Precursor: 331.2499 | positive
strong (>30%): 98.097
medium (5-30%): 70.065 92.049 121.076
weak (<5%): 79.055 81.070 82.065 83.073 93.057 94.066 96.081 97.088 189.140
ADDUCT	[M+H]+
NEUTRAL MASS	330.2420
FORMULA	C19H30N4O
FRAGMENTS	98.097 C6H12N+, 92.049 C6H6N+, 70.065 C4H8N+
SMILES	CC1CN(Cc2ccccn2)CCC1NC(=O)C1(C)CCCCN1
NAME	2-methyl-N-{3-methyl-1-[(pyridin-2-yl)methyl]piperidin-4-yl}piperidine-2-carboxamide
INSTRUMENT	Bruker timsTOF Pro 2
COLLISION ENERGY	60 eV
CCS	180.6
